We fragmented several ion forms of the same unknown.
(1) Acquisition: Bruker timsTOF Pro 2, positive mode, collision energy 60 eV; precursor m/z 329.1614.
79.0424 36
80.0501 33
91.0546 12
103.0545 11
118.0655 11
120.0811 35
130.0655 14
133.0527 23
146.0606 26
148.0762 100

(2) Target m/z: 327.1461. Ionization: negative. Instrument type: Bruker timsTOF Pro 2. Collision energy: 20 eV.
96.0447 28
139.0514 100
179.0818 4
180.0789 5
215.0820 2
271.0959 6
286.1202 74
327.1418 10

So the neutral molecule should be 328.1541 from 329.1614 as [M+H]+, 328.1534 from 327.1461 as [M-H]-.
formula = C17H20N4O3
fragments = from the [M+H]+ precursor, 148.0762 C9H10NO+, 146.0606 C9H8NO+, 120.0811 C8H10N+, 80.0501 C5H6N+, 79.0424 C5H5N+
smiles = Cc1noc(C2CC2)c1NC(=O)NC1CCOC1c1ccncc1
